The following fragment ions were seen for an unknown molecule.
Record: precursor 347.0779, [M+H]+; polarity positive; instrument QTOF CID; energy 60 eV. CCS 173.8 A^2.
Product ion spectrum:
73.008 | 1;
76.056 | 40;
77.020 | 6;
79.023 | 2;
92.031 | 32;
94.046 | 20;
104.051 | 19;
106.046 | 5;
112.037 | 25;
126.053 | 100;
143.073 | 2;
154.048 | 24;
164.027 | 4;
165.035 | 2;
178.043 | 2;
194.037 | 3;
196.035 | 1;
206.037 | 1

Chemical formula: C15H14ClF3N2O2
Structure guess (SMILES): Cc1cc(OCC(=O)N(C)CC(F)(F)F)c2cc(Cl)ccc2n1
